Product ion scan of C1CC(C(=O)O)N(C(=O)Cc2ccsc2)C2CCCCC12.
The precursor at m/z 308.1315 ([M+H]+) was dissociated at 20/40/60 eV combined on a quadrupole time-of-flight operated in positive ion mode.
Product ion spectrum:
79.0553:4 93.0707:7 95.0863:8 97.0116:36 121.1020:18 138.1286:48 184.1345:100 262.1263:17 290.1215:4 308.1319:20
